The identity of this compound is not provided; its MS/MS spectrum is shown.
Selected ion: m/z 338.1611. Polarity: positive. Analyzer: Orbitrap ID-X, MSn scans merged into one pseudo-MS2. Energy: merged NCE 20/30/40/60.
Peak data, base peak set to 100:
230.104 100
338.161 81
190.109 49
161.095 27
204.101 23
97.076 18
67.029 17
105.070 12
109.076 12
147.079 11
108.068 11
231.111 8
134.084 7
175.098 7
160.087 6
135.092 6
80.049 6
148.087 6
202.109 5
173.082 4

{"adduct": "[M+H]+", "formula": "C18H19N5O2", "groups": "amide, benzene ring, pyrazole, pyrimidine", "smiles": "Cc1cc(C)n(-c2cc(NC(=O)COc3ccccc3C)ncn2)n1"}
